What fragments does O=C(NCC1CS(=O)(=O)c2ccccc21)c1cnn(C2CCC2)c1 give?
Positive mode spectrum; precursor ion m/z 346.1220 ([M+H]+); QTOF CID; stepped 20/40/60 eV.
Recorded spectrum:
95.025,44; 149.072,100; 198.059,7; 292.076,11; 346.123,28
